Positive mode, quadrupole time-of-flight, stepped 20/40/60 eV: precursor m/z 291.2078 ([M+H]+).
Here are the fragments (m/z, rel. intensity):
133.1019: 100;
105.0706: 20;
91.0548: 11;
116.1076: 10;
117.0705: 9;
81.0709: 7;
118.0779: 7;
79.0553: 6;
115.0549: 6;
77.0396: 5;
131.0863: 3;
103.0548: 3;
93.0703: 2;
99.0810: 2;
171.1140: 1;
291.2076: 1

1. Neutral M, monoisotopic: 290.1994
2. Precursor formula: C17H27N2O2+
3. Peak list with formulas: 133.1019 C10H13+, 105.0706 C8H9+, 91.0548 C7H7+
4. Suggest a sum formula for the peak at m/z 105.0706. C8H9+
5. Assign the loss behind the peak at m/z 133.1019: C7H14N2O2
6. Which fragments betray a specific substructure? 91.0548 = benzyl/tropylium; 77.0396 = phenyl
7. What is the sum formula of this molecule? C17H26N2O2
8. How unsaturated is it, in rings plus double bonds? 6
9. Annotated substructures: alcohol, urea, benzene ring
10. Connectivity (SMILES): Cc1cc(C)c(CNC(=O)NC2CC(CCO)C2)c(C)c1
11. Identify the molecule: 3-[3-(2-hydroxyethyl)cyclobutyl]-1-[(2,4,6-trimethylphenyl)methyl]urea
